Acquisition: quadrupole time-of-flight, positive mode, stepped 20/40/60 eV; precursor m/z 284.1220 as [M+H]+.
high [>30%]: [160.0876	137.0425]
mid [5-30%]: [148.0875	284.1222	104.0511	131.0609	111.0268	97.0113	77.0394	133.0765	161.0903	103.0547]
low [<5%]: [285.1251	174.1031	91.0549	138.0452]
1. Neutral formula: C16H17N3S
2. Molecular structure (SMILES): Cc1cc(C)c(C#N)c(N2CCc3sccc3C2C)n1
